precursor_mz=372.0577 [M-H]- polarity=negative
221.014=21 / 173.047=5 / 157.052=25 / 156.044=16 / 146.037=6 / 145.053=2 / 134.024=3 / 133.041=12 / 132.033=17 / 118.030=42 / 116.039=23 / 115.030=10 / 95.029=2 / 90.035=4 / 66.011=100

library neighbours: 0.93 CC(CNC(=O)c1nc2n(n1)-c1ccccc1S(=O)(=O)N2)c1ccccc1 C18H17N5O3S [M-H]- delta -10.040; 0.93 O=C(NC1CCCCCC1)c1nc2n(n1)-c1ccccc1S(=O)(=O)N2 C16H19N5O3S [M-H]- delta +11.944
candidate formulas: C16H12FN5O3S (+1.3 ppm), C7H19Cl2F2N7O2S (-4.4 ppm), C11H18ClF5NO3P (+4.5 ppm), C10H15Cl2F2N7O2 (+4.7 ppm), C9H15F4NO10 (+4.7 ppm); 148 CHNOPSFCl formulas within 10 ppm
formula: C16H12FN5O3S
fragments: 221.014 C8H5N4O2S-, 157.052 C8H5N4-, 66.011 C2N3-
smiles: O=C(NCc1ccccc1F)c1nc2n(n1)-c1ccccc1S(=O)(=O)N2
instrument: Bruker timsTOF Pro 2
collision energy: 60 eV
ccs: 187.4
